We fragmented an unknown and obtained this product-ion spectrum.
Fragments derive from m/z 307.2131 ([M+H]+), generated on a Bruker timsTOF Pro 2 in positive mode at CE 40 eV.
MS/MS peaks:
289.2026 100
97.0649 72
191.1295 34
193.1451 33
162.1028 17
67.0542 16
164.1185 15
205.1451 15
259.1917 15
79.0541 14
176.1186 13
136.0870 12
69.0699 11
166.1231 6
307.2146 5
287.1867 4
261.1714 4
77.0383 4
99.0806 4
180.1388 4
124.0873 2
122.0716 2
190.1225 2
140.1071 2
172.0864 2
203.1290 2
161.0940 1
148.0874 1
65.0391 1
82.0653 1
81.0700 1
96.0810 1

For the [M+H]+ case the neutral comes to 307.2131 - 1.0073 = 306.2058 Da.
Q: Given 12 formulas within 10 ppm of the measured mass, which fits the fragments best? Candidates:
C16H26N4O2 +0.8 ppm, 98%
C13H27FN4O3 -2.9 ppm, 51%
C9H23FN10O +5.8 ppm, 58%
The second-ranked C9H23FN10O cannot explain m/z 259.1917, whereas C16H26N4O2 assigns it as C15H23N4+.
Best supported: C16H26N4O2, mass error +0.8 ppm, RDBE 6.
Given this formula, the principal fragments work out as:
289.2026 C16H25N4O+, loss of water (H2O)
193.1451 C10H17N4+, loss of C6H10O2
191.1295 C10H15N4+, loss of C6H12O2
164.1185 C9H14N3+, loss of C7H13NO2
162.1028 C9H12N3+, loss of C7H15NO2
97.0649 C6H9O+, loss of C10H18N4O
67.0542 C5H7+, loss of C11H20N4O2
Bond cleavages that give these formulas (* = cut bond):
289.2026 *C1(CN2CCCC(c3n[nH]c(C4CC4)n3)C2)CCOCC1
193.1451 *N1CCCC(c2n[nH]c(C3CC3)n2)C1
191.1295 *N1CCCC(c2n[nH]c(C3CC3)n2)C1
97.0649 *CC1(*)CCOCC1
Our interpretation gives 4-{[3-(5-cyclopropyl-1H-1,2,4-triazol-3-yl)piperidin-1-yl]methyl}oxan-4-ol (C16H26N4O2): OC1(CN2CCCC(c3n[nH]c(C4CC4)n3)C2)CCOCC1
